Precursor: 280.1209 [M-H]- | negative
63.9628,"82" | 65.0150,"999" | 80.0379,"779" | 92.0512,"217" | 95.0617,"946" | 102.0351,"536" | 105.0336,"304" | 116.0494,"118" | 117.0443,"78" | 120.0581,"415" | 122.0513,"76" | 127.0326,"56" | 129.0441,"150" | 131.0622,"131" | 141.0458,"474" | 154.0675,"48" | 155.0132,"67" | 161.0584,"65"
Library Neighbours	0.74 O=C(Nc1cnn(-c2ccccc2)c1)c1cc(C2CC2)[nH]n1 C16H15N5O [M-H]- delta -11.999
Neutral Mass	281.1277
Candidate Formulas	C7H17ClFN9 (+0.8 ppm), C15H15N5O (+1.8 ppm), C7H16F5N5O (+2.4 ppm), C14H19NO5 (+6.6 ppm); 17 CHNOPSFCl formulas within 10 ppm
Formula	C15H15N5O
Rdbe	11
Smiles	CCc1cc(C(=O)Nc2cnn(-c3ccccc3)c2)[nH]n1
Instrument	Bruker timsTOF Pro 2
Collision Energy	60 eV
Ccs	172.7
